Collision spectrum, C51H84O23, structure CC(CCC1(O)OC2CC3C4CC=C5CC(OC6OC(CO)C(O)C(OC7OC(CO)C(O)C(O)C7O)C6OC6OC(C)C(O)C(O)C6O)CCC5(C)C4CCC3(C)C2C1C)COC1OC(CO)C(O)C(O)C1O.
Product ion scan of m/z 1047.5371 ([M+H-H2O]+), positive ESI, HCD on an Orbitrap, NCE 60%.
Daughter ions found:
69.0331 221
69.0696 294
71.0489 573
81.0695 202
85.0281 999
91.0538 203
105.0695 244
157.1008 345
